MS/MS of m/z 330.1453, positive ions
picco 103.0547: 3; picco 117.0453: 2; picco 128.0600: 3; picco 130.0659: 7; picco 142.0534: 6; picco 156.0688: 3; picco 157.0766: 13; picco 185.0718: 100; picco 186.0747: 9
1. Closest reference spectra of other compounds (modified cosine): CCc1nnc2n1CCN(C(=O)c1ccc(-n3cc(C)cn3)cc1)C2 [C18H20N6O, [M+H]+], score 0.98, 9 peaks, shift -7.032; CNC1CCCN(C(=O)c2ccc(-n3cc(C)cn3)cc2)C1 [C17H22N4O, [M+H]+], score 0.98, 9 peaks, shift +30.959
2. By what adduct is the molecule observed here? [M+H]+
3. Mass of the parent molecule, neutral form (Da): 329.1376
4. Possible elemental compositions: C12H22F3N3O2S (-1.4 ppm), C17H19N3O4 (+1.4 ppm), C13H23F3NO3P (+3.8 ppm), C16H24ClNO4 (-4.1 ppm), C15H16FN7O (-6.1 ppm); 45 CHNOPSFCl formulas within 10 ppm
5. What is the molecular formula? C17H19N3O4
6. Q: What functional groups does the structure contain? carboxylic acid, amide, benzene ring, morpholine, pyrazole
7. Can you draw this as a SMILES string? Cc1cnn(-c2ccc(C(=O)N3CCOCC3CC(=O)O)cc2)c1
8. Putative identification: 2-{4-[4-(4-methyl-1H-pyrazol-1-yl)benzoyl]morpholin-3-yl}acetic acid
9. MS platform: Bruker timsTOF Pro 2
10. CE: 20/40/60 eV combined
11. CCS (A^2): 179.9
